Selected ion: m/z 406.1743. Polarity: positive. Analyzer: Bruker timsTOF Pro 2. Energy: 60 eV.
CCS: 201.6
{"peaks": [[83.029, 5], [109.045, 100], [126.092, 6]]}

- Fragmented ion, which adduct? [M+H]+
- Identify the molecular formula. C21H22F3N3O2
- Inferred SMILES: O=C(CC1CCCN(C(=O)Nc2ccc(F)c(F)c2)C1)NCc1ccc(F)cc1
- Which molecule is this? N-(3,4-difluorophenyl)-3-({[(4-fluorophenyl)methyl]carbamoyl}methyl)piperidine-1-carboxamide
